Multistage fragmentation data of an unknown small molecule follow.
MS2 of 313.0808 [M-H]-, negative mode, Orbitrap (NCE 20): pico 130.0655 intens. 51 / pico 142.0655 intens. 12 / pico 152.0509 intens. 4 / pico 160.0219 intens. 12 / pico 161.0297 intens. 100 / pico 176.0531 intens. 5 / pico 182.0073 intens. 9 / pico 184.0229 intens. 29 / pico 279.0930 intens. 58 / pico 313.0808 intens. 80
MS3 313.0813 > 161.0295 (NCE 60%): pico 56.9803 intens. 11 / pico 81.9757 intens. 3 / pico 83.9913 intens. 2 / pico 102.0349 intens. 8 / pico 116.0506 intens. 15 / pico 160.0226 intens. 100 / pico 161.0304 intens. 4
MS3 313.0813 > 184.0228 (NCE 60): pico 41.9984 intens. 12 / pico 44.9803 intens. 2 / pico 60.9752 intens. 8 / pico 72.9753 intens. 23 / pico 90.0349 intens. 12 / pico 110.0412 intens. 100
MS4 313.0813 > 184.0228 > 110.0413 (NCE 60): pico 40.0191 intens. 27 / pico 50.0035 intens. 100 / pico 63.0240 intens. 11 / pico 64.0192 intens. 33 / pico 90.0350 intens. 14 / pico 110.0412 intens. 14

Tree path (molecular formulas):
C17H14FN2OS- -(C8H7FNO)-> C9H7NS-
C17H14FN2OS- -(C6H8FNO)-> C11H6NS-
1. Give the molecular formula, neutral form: C17H15FN2OS
2. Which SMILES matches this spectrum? Cc1[nH]c2ccccc2c1SCC(=O)Nc1ccc(F)cc1
